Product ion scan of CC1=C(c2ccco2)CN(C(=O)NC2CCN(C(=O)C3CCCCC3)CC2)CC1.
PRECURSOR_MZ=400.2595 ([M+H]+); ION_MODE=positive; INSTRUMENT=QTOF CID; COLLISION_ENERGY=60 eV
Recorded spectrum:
83.086 81,
91.055 89,
105.070 70,
119.086 89,
127.088 97,
133.065 100,
135.080 37,
148.076 66
Collision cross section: 201.7
